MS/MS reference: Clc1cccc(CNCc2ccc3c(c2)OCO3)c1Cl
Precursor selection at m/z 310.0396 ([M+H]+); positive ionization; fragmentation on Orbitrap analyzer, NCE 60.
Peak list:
135.0446=100,79.0544=9,95.0494=6,105.0338=4,77.0388=3
